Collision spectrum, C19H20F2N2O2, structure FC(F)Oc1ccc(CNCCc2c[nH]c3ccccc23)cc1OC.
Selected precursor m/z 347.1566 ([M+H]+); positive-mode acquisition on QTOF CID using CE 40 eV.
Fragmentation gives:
117.0703 3%; 122.0365 3%; 132.0814 7%; 137.0603 100%; 143.0734 3%; 144.0815 53%; 156.0817 4%; 187.0573 36%
